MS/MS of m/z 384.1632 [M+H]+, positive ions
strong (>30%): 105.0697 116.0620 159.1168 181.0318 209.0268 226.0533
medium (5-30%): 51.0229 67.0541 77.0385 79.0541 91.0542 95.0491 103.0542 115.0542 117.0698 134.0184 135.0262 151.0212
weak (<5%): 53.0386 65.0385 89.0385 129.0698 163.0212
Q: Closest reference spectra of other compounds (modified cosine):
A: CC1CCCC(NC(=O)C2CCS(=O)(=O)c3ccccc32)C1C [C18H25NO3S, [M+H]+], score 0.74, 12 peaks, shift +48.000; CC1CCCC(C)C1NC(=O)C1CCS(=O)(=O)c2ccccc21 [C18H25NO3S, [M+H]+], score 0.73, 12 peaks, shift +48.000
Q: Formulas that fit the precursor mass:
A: C15H31ClN3O2PS (-1.0 ppm), C22H25NO3S (+1.1 ppm), C17H26ClN5OS (+3.3 ppm); 43 CHNOPSFCl formulas within 5 ppm
Q: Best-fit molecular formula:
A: C22H25NO3S
Q: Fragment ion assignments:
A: 226.0533 C10H12NO3S+; 159.1168 C12H15+; 105.0697 C8H9+
Q: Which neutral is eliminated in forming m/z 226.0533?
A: C12H14
Q: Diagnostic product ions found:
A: 91.0542 = benzyl/tropylium
Q: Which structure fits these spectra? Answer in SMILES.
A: Cc1cccc(C2(NC(=O)C3CCS(=O)(=O)c4ccccc43)CCCC2)c1
Q: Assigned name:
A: N-[1-(3-methylphenyl)cyclopentyl]-1,1-dioxo-3,4-dihydro-2H-1lambda6-benzothiopyran-4-carboxamide
Q: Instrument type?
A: Orbitrap ID-X, MSn scans merged into one pseudo-MS2
Q: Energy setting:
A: NCE 15/20/40/60 merged
